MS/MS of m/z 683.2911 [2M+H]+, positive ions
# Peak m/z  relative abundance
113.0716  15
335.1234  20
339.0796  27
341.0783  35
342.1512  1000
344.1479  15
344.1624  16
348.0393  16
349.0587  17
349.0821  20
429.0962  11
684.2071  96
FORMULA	C20H20FNO3
INSTRUMENT	Bruker timsTOF Pro 2
COLLISION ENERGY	20 eV
CCS	233.9
